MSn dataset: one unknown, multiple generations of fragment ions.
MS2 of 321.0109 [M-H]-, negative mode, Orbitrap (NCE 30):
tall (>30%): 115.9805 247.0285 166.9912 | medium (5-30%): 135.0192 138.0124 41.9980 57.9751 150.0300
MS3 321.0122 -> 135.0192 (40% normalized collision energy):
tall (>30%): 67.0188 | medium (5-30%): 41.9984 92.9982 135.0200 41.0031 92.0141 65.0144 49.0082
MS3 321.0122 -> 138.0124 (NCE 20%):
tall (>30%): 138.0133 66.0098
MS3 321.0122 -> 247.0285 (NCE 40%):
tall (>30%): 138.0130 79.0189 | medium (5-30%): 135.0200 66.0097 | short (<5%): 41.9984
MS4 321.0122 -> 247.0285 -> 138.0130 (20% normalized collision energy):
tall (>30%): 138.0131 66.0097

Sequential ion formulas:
C12H9N4O3S2- -(C6H6N2OS2)-> C6H3N2O2-
Which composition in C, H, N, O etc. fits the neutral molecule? C12H10N4O3S2
Structure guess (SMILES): Cc1csc(NC(=O)CSc2nnc(-c3ccco3)o2)n1
